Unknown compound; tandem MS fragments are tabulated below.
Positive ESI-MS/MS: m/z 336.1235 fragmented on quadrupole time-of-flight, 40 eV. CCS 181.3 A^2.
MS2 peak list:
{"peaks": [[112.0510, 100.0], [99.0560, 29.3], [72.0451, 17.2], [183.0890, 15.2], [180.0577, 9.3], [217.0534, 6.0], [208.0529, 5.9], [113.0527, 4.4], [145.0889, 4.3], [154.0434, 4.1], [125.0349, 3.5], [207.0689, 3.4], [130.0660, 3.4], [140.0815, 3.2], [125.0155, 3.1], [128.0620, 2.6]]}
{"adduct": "[M+H]+", "neutral_mass": "335.1149", "fragments": "217.0534 C12H10ClN2+, 180.0577 C10H11ClN+, 112.0510 C4H6N3O+, 99.0560 C4H7N2O+, 72.0451 C3H6NO+", "diagnostic_ions": "125.0155 = chlorobenzyl", "formula": "C15H18ClN5O2", "rdbe": "9", "groups": "amide; secondary amine; benzene ring; piperazine; aryl chloride", "name": "1-{2-[2-(3-chlorophenyl)piperazin-1-yl]-2-oxoethyl}-4-methyl-4,5-dihydro-1H-1,2,4-triazol-5-one", "smiles": "Cn1cnn(CC(=O)N2CCNCC2c2cccc(Cl)c2)c1=O"}
